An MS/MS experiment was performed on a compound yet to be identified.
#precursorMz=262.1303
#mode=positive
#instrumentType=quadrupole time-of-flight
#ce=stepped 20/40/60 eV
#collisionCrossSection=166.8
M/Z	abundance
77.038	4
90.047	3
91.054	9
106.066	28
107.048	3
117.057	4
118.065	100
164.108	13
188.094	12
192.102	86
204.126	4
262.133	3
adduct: [M+H]+
formula: C12H15N5O2
smiles: CCOCC(=O)Nc1ccc(Cc2nnn[nH]2)cc1
